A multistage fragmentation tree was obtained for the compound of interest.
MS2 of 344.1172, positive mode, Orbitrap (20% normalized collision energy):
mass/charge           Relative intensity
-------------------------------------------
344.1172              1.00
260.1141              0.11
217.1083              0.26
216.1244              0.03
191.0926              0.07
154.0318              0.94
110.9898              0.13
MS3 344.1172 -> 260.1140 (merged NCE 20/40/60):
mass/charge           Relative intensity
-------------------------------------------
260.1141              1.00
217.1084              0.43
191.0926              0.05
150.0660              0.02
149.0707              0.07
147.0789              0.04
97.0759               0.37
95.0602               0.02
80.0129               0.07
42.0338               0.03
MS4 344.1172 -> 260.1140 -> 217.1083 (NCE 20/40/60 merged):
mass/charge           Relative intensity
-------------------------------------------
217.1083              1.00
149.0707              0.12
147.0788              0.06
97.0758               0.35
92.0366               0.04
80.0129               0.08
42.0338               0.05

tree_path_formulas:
C16H18N5O2S+ -(C4H4S)-> C12H14N5O2+ -(CHNO)-> C11H13N4O+
Q: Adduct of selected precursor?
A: [M+H]+
Q: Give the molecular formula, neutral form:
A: C16H17N5O2S
Q: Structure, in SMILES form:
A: Cc1cc(C)n(-c2ccc(=O)n(CCNC(=O)c3cccs3)n2)n1
